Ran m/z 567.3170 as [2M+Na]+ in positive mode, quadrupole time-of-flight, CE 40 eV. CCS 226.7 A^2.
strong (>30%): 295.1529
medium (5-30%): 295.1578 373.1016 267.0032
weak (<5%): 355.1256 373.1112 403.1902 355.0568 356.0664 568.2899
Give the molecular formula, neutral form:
C15H20N4O
Formula, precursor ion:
C30H40N8NaO2+
